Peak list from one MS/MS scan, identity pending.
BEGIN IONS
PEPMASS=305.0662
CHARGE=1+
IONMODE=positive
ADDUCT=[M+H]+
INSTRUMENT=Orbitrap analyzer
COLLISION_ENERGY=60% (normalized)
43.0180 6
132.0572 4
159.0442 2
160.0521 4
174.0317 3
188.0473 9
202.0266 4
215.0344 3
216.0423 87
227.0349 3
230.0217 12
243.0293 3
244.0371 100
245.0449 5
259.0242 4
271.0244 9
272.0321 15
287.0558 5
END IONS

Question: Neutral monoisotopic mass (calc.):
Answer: 304.0583
Question: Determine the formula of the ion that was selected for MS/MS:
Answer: C15H13O7+
Question: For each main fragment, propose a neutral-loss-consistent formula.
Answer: 272.0321 C14H8O6+; 244.0371 C13H8O5+; 230.0217 C12H6O5+; 216.0423 C12H8O4+; 188.0473 C11H8O3+
Question: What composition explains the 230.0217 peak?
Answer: C12H6O5+
Question: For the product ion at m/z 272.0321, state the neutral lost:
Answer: CH5O
Question: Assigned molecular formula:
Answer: C15H12O7
Question: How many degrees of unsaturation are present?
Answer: 10
Question: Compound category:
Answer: 1-benzopyrans
Question: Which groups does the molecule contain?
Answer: carboxylic acid, phenol, methoxy, benzene ring
Question: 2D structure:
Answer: COc1cc2oc3c(c(=O)c2c(C(=O)O)c1O)COC(C)=C3
